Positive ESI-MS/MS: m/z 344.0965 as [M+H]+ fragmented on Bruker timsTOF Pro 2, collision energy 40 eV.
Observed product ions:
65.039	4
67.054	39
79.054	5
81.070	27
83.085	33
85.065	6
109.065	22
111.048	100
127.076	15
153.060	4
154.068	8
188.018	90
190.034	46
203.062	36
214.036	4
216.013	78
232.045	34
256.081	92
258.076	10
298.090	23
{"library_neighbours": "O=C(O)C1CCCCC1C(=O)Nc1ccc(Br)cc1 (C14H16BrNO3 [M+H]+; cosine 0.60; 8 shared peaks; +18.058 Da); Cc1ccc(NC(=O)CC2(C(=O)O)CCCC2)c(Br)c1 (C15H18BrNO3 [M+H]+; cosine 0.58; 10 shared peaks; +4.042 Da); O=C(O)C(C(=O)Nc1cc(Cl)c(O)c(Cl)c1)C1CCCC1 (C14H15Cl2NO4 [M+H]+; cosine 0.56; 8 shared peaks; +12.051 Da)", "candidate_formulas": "C19H13N5S (+0.2 ppm), C15H18FNO5S (+0.7 ppm), C10H19ClFN5O3S (+3.2 ppm), C10H21N3O6S2 (+6.0 ppm), C14H19FN3O2PS (-8.0 ppm); 82 CHNOPSFCl formulas within 10 ppm", "formula": "C15H18FNO5S", "fragments": "256.081 C12H15FNO2S+, 216.013 C8H7FNO3S+, 190.034 C7H9FNO2S+, 188.018 C7H7FNO2S+, 67.054 C5H7+", "smiles": "CS(=O)(=O)c1ccc(F)c(NC(=O)CC2(C(=O)O)CCCC2)c1"}
